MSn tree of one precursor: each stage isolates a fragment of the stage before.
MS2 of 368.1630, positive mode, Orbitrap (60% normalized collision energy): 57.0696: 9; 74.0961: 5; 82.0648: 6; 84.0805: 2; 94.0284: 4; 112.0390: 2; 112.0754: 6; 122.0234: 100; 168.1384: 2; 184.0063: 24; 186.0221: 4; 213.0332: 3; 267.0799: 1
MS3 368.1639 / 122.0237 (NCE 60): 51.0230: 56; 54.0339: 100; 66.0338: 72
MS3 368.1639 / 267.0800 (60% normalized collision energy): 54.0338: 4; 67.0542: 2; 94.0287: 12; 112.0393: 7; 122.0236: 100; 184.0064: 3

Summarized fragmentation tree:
C17H26N3O4S+, minus C5H11NO gives C12H15N2O3S+
{"adduct": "[M+H]+", "formula": "C17H25N3O4S", "smiles": "C1CN(C(=O)c2ccc(S(C)(=O)=O)nc2)CCC1C(=O)NCC(C)C"}
